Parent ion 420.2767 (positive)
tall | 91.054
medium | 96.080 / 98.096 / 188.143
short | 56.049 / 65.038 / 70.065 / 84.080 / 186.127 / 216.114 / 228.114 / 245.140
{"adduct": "[M+H]+", "formula": "C25H33N5O", "precursor_ion": "C25H34N5O+", "diagnostic_ions": "91.054 = benzyl/tropylium, 84.080 = tetrahydropyridinium (piperidine type)", "class": "Piperidines / Benzylpiperidines", "smiles": "CC1CN(CC2CCN(Cc3ccccc3)CC2)C(=O)N(c2cccc(C(=N)N)c2)C1", "instrument": "Orbitrap ID-X", "collision_energy": "NCE 60%"}
